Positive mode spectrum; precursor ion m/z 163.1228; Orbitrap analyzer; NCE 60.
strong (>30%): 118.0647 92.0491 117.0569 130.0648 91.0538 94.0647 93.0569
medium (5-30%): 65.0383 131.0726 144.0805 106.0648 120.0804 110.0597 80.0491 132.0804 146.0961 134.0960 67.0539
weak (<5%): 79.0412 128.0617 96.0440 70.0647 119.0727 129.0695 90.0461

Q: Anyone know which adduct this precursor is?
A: [M+H]+
Q: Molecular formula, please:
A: C10H14N2
Q: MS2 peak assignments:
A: 130.0648 C9H8N+, 118.0647 C8H8N+, 117.0569 C8H7N+, 92.0491 C6H6N+, 91.0538 C7H7+
Q: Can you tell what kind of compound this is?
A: Alkaloids and derivatives
Q: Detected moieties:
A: secondary amine; pyridine; piperidine
Q: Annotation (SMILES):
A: c1cncc(C2CCCCN2)c1
Q: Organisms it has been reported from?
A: Nicotiana glauca, Anabasis aphylla and 64 more
